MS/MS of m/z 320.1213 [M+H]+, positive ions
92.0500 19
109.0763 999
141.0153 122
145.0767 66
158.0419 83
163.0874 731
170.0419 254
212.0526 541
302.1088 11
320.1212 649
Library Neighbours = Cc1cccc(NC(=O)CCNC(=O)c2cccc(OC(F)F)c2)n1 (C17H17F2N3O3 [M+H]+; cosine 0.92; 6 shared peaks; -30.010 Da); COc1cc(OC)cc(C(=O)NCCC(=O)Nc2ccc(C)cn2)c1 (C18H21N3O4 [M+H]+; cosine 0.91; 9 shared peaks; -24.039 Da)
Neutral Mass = 319.1132
Formula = C16H15F2N3O2
Name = 3-[(2,6-difluorophenyl)formamido]-N-(5-methylpyridin-2-yl)propanamide
Smiles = C(=O)(CCNC(=O)c1c(F)cccc1F)Nc1ccc(C)cn1
Instrument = Bruker timsTOF Pro 2
Collision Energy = 20 eV
Ccs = 170.5
